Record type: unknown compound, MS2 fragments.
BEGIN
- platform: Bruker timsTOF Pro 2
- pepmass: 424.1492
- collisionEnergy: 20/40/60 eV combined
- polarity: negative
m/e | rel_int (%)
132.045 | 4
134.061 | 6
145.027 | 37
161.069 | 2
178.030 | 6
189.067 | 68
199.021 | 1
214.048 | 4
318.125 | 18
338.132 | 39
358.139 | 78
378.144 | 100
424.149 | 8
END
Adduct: [M+HCOO]-
Neutral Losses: CH2O2 (formic acid from the adduct) to 378.144
Formula: C19H20F3N3O2
Smiles: FC(F)(F)c1ccc(C(C)NC(=O)NCc2ccc(C(=O)NC)cc2)cc1
Name: N-methyl-4-[({[(1R)-1-[4-(trifluoromethyl)phenyl]ethyl]carbamoyl}amino)methyl]benzamide
